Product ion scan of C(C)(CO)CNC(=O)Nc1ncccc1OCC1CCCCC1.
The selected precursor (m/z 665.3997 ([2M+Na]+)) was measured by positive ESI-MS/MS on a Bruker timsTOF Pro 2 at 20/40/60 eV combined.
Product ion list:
Ion m/z = 229.132,255.111,344.195,665.398
RA = 29,4,100,4
label = C12H18N2NaO+,C13H16N2NaO2+,C17H27N3NaO3+,-
CCS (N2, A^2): 264.4
